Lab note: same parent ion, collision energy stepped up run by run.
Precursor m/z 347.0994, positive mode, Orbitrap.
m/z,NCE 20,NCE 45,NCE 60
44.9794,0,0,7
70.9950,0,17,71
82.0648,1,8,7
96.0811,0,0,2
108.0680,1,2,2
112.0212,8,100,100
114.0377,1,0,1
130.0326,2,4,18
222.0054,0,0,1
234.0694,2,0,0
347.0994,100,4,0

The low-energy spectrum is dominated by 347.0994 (C16H19N4OS2+), the high-energy spectrum by 112.0212 (C5H6NS+).
{"adduct": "[M+H]+", "fragments": "112.0212 C5H6NS+", "formula": "C16H18N4OS2", "smiles": "Cc1nc(CN2CCC(c3nnc(-c4ccsc4)o3)CC2)cs1"}
